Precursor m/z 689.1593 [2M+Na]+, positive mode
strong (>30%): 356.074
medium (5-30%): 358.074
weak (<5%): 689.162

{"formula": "C14H17F2NO4S", "instrument": "Bruker timsTOF Pro 2", "collision_energy": "stepped 20/40/60 eV", "ccs": "247.9"}
